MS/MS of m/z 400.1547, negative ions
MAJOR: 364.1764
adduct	[M+Cl]-
candidate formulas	C20H23N5O2 (+0.3 ppm), C20H31NOS2 (+1.6 ppm), C17H27ClF3N3 (+2.0 ppm), C19H27NO6 (+4.0 ppm); 21 CHNOPSFCl formulas within 5 ppm
formula	C20H23N5O2
fragments	364.1764 C20H22N5O2-
smiles	CCc1noc(C2(NC(=O)c3cc(-c4ccccc4)n[nH]3)CCCCC2)n1
name	N-[1-(3-ETHYL-1,2,4-OXADIAZOL-5-YL)CYCLOHEXYL]-3-PHENYL-1H-PYRAZOLE-5-CARBOXAMIDE
instrument	Orbitrap ID-X
collision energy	15% (normalized)
